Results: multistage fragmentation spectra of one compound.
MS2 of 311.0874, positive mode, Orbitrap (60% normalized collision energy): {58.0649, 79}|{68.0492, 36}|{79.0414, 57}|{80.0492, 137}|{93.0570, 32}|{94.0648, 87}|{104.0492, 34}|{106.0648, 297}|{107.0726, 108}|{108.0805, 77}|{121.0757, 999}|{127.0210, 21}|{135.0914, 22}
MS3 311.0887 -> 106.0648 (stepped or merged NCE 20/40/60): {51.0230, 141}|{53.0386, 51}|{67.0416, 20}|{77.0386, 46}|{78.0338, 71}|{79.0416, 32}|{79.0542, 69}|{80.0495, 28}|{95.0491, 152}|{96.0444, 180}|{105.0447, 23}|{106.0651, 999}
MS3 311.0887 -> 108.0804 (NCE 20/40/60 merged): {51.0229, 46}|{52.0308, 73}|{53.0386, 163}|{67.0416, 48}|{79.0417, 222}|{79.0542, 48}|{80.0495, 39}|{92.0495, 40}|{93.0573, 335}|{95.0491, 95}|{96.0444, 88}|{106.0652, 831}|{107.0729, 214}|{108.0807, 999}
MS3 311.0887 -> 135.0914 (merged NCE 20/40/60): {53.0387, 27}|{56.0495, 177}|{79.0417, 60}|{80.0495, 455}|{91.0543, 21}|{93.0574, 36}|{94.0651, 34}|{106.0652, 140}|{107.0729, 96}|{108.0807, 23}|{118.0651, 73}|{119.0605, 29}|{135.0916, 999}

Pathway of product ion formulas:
C14H19N2O2S2+ -(C7H11NO2S2)-> C7H8N+
C14H19N2O2S2+ -(C7H9NO2S2)-> C7H10N+
C14H19N2O2S2+ -(C6H8O2S2)-> C8H11N2+
What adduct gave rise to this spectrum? [M+H]+. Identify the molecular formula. C14H18N2O2S2. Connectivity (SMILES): Cc1cc(S(=O)(=O)N(C)C(C)c2cccnc2)sc1C.
